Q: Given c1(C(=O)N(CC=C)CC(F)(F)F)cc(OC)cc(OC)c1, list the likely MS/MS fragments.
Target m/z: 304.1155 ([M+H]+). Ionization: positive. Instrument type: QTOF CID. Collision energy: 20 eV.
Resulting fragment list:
137.060 5
151.076 5
164.084 2
165.055 96
177.092 5
179.107 11
205.086 22
246.075 3
276.084 5
304.116 100
CCS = 163.1
